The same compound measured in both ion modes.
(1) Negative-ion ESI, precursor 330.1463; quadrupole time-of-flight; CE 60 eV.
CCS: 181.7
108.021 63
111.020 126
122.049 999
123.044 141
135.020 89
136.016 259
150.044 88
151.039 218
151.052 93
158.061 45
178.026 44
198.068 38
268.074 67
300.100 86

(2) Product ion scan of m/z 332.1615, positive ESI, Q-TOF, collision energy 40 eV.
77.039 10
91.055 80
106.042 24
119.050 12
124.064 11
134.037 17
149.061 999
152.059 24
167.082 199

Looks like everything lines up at 331.1536 from 330.1463 as [M-H]-, 331.1542 from 332.1615 as [M+H]+ neutral.
Provide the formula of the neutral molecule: C17H21N3O4. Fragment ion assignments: from the [M+H]+ precursor, 167.082 C8H11N2O2+, 149.061 C9H9O2+, 91.055 C7H7+. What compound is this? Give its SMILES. COc1cc(C)ccc1C(=O)NC(C)(C)c1ncc(OC)c(=O)[nH]1. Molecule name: 2-methoxy-N-[2-(5-methoxy-6-oxo-1,6-dihydropyrimidin-2-yl)propan-2-yl]-4-methylbenzamide.
